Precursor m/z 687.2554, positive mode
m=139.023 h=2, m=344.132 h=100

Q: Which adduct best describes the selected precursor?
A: [2M+H]+
Q: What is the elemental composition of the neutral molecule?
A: C19H21NO3S
Q: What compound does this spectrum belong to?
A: 3-[1-(2,5-dimethylthiophene-3-carbonyl)-1,2,3,4-tetrahydroquinolin-3-yl]propanoic acid
Q: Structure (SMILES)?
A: Cc1cc(C(=O)N2CC(CCC(=O)O)Cc3ccccc32)c(C)s1
Q: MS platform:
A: Bruker timsTOF Pro 2
Q: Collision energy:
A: 20 eV
Q: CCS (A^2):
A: 236.3
